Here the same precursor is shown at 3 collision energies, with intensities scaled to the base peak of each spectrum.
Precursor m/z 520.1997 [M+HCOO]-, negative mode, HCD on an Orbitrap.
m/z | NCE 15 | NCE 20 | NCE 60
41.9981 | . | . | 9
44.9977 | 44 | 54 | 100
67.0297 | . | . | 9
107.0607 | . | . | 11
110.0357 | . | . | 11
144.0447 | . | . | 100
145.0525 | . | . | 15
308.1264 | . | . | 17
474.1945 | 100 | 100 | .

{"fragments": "474.1945 C26H25FN5O3-, 145.0525 C7H5N4-, 110.0357 C4H4N3O-", "formula": "C26H26FN5O3", "smiles": "COc1ccc2[nH]cc(CCNC(=O)c3cc4n(n3)CCCN(Cc3ccc(F)cc3)C4=O)c2c1"}
